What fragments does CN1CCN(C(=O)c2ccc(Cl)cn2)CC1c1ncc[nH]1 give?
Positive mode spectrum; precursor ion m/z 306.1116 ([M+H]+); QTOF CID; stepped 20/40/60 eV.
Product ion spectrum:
306.112 17 C14H17ClN5O+
238.076 100 C11H13ClN3O+
195.032 2 C9H8ClN2O+
111.996 4 C5H3ClN+
98.085 57 C5H10N2+
97.077 6 C5H9N2+
83.062 7 C4H7N2+
69.046 2 C3H5N2+
